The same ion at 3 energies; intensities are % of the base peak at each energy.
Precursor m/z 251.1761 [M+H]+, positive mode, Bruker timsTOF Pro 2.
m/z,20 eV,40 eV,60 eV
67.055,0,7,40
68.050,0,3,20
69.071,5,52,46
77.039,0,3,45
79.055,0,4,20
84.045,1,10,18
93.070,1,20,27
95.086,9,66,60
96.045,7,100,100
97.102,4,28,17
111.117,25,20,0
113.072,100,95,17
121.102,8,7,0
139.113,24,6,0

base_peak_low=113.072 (C5H9N2O+); base_peak_high=96.045 (C5H6NO+)
Q: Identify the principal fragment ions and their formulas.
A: 139.113 C9H15O+, 113.072 C5H9N2O+, 111.117 C8H15+, 97.102 C7H13+, 96.045 C5H6NO+, 95.086 C7H11+, 93.070 C7H9+, 84.045 C4H6NO+
Q: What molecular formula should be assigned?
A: C14H22N2O2
Q: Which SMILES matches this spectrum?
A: Cc1conc1CNC(=O)CC1CCCCC1C
Q: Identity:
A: N-[(4-methyl-1,2-oxazol-3-yl)methyl]-2-(2-methylcyclohexyl)acetamide
